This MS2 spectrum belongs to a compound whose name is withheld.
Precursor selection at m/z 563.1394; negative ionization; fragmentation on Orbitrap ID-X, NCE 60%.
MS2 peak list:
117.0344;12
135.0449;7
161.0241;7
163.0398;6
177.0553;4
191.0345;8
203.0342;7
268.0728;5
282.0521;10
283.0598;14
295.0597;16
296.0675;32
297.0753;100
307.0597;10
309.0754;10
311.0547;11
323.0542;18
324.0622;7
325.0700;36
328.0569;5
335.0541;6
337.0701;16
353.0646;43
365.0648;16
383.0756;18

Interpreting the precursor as [M-H]- gives M = 563.1394 + 1.0073, i.e. 564.1467 Da.
Q: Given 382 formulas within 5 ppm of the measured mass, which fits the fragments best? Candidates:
C23H20N10O8 +0.2 ppm, 100%
C25H23F3N4O8 -0.2 ppm, 100%
C27H29FO10S +0.2 ppm, 100%
C26H28O14 -2.2 ppm, 100%
Equal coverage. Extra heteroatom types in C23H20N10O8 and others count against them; C26H28O14 stands (-2.2 ppm, RDBE 13).
Assign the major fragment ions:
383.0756 C20H15O8-, loss of a hexose (C6H12O6)
365.0648 C20H13O7-, loss of C6H14O7
353.0646 C19H13O7-, loss of C7H14O7
337.0701 C19H13O6-, loss of C7H14O8
325.0700 C18H13O6-, loss of C8H14O8
323.0542 C18H11O6-, loss of C8H16O8
297.0753 C17H13O5-, loss of C9H14O9
296.0675 C17H12O5-, loss of C9H15O9
295.0597 C17H11O5-, loss of C9H16O9
What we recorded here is Schaftoside, with formula C26H28O14 and SMILES O=c1cc(-c2ccc(O)cc2)oc2c(C3OCC(O)C(O)C3O)c(O)c(C3OC(CO)C(O)C(O)C3O)c(O)c12.
